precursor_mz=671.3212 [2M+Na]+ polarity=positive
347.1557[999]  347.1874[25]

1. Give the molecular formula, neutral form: C17H22F2N2O2
2. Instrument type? Bruker timsTOF Pro 2
3. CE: 40 eV
4. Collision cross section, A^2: 244.7
